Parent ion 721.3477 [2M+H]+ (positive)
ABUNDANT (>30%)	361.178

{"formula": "C20H20N6O", "instrument": "Bruker timsTOF Pro 2", "collision_energy": "20 eV", "ccs": "260.6"}
